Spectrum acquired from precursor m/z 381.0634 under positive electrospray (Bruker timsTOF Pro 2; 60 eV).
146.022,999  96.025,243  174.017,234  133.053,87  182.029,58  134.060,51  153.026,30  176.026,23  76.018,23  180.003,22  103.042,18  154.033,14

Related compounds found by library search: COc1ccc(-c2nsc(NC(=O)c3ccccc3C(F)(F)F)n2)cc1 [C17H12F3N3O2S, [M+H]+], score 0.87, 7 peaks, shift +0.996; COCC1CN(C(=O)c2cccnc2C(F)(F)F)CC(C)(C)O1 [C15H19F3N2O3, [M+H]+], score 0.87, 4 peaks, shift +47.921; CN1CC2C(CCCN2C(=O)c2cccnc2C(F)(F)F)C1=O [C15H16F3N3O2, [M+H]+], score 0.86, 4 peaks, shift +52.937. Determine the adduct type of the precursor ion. [M+H]+. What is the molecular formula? C16H11F3N4O2S. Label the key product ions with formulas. 174.017 C7H3F3NO+; 153.026 C7H3F2N2+; 146.022 C6H3F3N+. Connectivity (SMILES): c1(C(F)(F)F)ncccc1C(=O)Nc1nc(-c2ccc(OC)cc2)ns1.
